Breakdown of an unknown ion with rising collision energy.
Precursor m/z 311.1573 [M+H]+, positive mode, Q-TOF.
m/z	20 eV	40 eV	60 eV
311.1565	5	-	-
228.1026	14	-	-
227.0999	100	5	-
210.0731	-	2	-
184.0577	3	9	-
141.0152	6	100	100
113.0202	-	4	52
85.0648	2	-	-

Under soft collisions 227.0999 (C11H13F2N2O+) leads; under hard collisions 141.0152 (C7H3F2O+) leads.
Fragments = 227.0999 C11H13F2N2O+; 141.0152 C7H3F2O+; 113.0202 C6H3F2+
Formula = C16H20F2N2O2
Smiles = CCC(C)C(=O)N1CCN(C(=O)c2ccc(F)cc2F)CC1
